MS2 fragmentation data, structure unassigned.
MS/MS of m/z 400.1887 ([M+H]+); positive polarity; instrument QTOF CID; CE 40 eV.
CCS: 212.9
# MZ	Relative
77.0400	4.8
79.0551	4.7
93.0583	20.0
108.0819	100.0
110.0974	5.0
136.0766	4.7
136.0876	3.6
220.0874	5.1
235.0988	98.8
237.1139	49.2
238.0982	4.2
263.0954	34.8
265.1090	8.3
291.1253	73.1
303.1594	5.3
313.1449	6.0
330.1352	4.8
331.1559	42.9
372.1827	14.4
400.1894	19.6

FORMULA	C22H21N7O
SMILES	Cn1nnc2c1CC(C(=O)Nc1ccc(-c3nc(-c4ccccc4)n[nH]3)cc1)CC2
